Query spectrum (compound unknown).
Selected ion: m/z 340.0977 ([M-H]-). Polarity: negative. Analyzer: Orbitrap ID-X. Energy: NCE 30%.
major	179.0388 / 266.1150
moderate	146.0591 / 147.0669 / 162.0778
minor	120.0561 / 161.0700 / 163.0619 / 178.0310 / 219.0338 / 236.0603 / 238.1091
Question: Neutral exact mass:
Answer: 341.1059
Question: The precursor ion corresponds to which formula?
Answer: C15H14N7OS-
Question: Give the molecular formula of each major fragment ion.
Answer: 179.0388 C7H7N4S-, 147.0669 C7H7N4-, 146.0591 C7H6N4-
Question: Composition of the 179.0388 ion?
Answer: C7H7N4S-
Question: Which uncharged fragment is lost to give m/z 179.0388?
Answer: C8H7N3O
Question: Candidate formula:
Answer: C15H15N7OS
Question: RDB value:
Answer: 12
Question: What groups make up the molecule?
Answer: amide, thioether, pyridine, pyrimidine
Question: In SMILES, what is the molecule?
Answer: Cc1cc(C)n2nc(SCC(=O)NN=Cc3cccnc3)nc2n1
